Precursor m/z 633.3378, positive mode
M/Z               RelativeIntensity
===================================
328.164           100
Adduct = [2M+Na]+
Formula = C16H23N3O3
Fragments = 328.164 C16H23N3NaO3+
Instrument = Bruker timsTOF Pro 2
Collision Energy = 20 eV
Ccs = 255.6
